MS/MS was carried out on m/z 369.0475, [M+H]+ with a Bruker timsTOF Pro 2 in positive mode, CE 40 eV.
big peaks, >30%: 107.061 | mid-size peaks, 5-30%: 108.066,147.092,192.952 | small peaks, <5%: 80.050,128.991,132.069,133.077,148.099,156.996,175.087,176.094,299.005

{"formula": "C16H14ClFN2O3S", "smiles": "O=C(Nc1ccc(NS(=O)(=O)c2ccc(F)c(Cl)c2)cc1)C1CC1"}
